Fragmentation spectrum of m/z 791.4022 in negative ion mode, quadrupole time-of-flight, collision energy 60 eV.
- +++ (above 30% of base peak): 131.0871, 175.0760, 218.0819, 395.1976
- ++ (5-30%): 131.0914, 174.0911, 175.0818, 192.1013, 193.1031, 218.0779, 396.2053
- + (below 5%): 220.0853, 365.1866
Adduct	[2M-H]-
Formula	C23H28N2O4
Fragments	395.1976 C23H27N2O4-, 218.0819 C12H12NO3-, 175.0760 C11H11O2-
Name	4-{[3-(hydroxymethyl)-3-phenylpyrrolidine-1-carbonyl]amino}-5-phenylpentanoic acid
Smiles	O=C(O)CCC(Cc1ccccc1)NC(=O)N1CCC(CO)(c2ccccc2)C1
